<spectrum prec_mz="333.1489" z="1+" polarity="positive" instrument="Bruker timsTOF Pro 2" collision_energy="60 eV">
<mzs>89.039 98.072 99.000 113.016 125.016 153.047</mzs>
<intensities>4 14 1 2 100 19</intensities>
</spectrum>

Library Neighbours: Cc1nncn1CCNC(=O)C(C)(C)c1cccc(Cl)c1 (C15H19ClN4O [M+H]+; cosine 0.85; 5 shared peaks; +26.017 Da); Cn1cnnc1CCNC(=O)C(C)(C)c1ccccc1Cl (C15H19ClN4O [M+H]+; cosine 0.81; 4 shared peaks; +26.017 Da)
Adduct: [M+H]+
Formula: C17H21ClN4O
Fragments: 153.047 C9H10Cl+, 125.016 C7H6Cl+, 98.072 C4H8N3+
Diagnostic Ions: 125.016 = chlorobenzyl
Groups: amide; benzene ring; aryl chloride
Smiles: Cc1nc(C)n(C2CN(C(=O)C(C)(C)c3cccc(Cl)c3)C2)n1
